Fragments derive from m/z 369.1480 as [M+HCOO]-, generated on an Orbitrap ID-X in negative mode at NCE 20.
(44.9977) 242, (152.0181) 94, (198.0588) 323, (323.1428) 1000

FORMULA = C16H24N2O3S
PRECURSOR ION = C17H25N2O5S-
FRAGMENTS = 323.1428 C16H23N2O3S-, 198.0588 C9H12NO2S-, 44.9977 CHO2-
GROUPS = ester, urea, thiophene
SMILES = CCOC(=O)c1c(NC(=O)NC2CCCCC2)sc(C)c1C
